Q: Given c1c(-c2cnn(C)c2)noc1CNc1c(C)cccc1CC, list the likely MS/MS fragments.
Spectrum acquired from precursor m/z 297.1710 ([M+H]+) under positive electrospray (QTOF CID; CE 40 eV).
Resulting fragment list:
Tall [above 30% of base peak]: 120.0812 [C8H10N+],135.1048 [C9H13N+]. Medium [5-30%]: 133.0893 [C9H11N+],148.1126 [C10H14N+].
CCS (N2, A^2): 178.5
